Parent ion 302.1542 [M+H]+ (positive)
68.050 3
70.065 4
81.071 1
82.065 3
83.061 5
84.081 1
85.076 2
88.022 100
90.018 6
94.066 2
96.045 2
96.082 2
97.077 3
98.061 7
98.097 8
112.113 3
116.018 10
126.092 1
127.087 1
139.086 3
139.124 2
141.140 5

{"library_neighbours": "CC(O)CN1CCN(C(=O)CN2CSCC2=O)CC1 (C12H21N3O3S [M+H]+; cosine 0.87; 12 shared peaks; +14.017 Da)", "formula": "C13H23N3O3S", "fragments": "141.140 C8H17N2+; 116.018 C4H6NOS+; 98.097 C6H12N+; 98.061 C5H8NO+; 88.022 C3H6NS+; 83.061 C4H7N2+; 82.065 C5H8N+; 70.065 C4H8N+", "rdbe": "4", "smiles": "C1SCN(CC(=O)N2CCN(CC(C)(C)O)CC2)C1=O", "instrument": "Bruker timsTOF Pro 2", "collision_energy": "60 eV", "ccs": "165.3"}
